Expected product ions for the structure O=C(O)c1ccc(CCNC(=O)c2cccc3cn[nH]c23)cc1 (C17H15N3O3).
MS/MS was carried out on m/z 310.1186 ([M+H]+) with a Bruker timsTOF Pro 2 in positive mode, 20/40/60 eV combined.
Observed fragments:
90.034: 22; 117.045: 26; 131.050: 11; 145.041: 100; 292.109: 18; 310.119: 7
CCS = 163.3
